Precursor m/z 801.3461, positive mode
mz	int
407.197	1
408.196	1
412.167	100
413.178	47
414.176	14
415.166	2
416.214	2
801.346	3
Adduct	[2M+Na]+
Formula	C20H27N3O3S
Precursor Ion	C40H54N6NaO6S2+
Instrument	Bruker timsTOF Pro 2
Collision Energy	20 eV
Ccs	278.5
